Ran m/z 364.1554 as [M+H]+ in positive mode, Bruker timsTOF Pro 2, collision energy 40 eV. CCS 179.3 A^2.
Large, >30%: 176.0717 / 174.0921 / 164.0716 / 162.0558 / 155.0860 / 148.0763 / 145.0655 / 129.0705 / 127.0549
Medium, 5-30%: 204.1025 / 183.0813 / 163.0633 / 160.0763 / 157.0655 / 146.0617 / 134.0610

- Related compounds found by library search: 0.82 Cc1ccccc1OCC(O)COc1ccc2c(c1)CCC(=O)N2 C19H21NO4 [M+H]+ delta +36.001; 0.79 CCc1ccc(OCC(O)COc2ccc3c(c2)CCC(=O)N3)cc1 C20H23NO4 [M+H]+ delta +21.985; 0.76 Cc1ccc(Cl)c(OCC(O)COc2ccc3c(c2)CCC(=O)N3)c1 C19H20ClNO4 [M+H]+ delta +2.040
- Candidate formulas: C13H23FN5O4P (+2.6 ppm), C22H21NO4 (+2.9 ppm), C15H18FN7O3 (+7.2 ppm); 76 CHNOPSFCl formulas within 10 ppm
- Molecular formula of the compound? C22H21NO4
- Peak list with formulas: 176.0717 C10H10NO2+; 174.0921 C11H12NO+; 164.0716 C9H10NO2+; 145.0655 C10H9O+; 129.0705 C10H9+
- Groups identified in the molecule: lactam, alcohol, benzene ring
- Predicted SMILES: O=C1CCc2cc(OCC(O)COc3ccc4ccccc4c3)ccc2N1
